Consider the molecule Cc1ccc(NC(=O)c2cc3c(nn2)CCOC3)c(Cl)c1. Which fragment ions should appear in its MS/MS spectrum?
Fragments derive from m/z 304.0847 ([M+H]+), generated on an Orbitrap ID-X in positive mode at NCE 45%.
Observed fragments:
LARGE [above 30% of base peak]: 77.038, 105.033, 107.060, 140.026, 181.060, 228.057, 286.074, 304.085
MEDIUM [5-30%]: 43.018, 135.044, 168.021, 274.074
